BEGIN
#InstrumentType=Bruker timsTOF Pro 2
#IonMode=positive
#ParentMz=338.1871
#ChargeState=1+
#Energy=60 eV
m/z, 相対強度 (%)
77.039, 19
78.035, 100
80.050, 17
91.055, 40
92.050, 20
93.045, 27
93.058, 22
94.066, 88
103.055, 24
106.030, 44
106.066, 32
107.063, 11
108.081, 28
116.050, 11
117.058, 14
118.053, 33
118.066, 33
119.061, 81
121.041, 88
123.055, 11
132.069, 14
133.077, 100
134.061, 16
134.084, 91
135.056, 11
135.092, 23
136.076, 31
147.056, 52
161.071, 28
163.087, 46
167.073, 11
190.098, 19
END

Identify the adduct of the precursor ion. [M+H]+
Identify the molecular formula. C20H23N3O2
Any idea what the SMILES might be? CC1CN(C(=O)c2ccc(NC3CC3)nc2)CC(c2ccccc2)O1
